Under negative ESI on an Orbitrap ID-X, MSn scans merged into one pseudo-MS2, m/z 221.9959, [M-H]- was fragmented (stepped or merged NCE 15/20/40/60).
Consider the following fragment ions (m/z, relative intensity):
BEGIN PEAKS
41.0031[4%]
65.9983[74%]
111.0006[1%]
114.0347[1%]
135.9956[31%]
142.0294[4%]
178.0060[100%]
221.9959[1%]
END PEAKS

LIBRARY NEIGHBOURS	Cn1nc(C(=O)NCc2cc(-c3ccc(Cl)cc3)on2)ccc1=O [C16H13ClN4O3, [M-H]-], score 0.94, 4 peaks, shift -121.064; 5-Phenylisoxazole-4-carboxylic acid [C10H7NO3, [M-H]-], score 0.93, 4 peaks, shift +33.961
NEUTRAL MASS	223.0036
CANDIDATE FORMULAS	C8H2FN3O4 (+1.1 ppm), C5H7Cl2N5O (+1.8 ppm), C10H6ClNO3 (-2.0 ppm), C5H3F2N3O5 (-4.0 ppm); 7 CHNOPSFCl formulas within 5 ppm
FORMULA	C10H6ClNO3
SMILES	c1(-c2ccc(Cl)cc2)oncc1C(=O)O
